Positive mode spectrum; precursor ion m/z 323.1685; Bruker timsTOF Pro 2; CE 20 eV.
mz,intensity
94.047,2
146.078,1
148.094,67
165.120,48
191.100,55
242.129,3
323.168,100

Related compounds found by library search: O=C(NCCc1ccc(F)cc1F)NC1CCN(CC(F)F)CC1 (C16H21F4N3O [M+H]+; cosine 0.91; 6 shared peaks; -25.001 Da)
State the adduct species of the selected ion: [M+H]+
exact_mass_neutral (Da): 322.1605
Which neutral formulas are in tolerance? C18H24ClFN2 (+0.1 ppm), C16H20F2N4O (+2.2 ppm), C13H27ClN4OS (+5.6 ppm), C15H22N4O4 (-8.9 ppm); 29 CHNOPSFCl formulas within 10 ppm
Give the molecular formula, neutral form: C16H20F2N4O
Assign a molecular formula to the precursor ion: C16H21F2N4O+
Annotation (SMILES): N#Cc1cccc(CNC(=O)NC2CCN(CC(F)F)CC2)c1
